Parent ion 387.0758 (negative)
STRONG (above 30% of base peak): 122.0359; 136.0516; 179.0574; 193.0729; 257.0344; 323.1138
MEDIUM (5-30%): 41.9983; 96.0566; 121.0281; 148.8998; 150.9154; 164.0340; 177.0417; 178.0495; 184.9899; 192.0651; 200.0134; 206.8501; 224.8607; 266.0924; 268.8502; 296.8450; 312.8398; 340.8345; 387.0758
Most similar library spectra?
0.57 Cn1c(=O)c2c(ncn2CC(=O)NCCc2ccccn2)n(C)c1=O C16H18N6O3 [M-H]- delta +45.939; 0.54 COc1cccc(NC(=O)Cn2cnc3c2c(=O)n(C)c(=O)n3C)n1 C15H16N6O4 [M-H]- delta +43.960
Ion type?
[M-H]-
Formulas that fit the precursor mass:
C18H9FN8O2 (-0.4 ppm), C16H20O9S (+0.7 ppm), C23H11F3N2O (+1.9 ppm), C17H16N4O5S (-2.7 ppm); 93 CHNOPSFCl formulas within 5 ppm
Proposed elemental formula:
C17H16N4O5S
What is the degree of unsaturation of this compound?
12
Substructure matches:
sulfone, phenol, benzene ring, imidazole, pyrimidine, alkyne
What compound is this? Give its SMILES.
Cn1c(=O)c2c(nc(S(C)(=O)=O)n2C)n(CC#Cc2cccc(O)c2)c1=O
Which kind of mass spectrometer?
Orbitrap ID-X, MSn scans merged into one pseudo-MS2
Collision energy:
NCE 20/30/40/60 merged
